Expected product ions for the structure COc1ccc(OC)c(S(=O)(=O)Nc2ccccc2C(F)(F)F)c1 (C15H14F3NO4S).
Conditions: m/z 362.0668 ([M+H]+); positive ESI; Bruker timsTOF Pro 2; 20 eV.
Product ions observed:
77.0392 4
79.0548 2
94.0419 3
105.0338 5
107.0500 17
109.0659 55
123.0440 3
137.0607 100
138.0682 91
153.0555 16
201.0224 61
203.0187 4
223.9978 4
362.0674 6
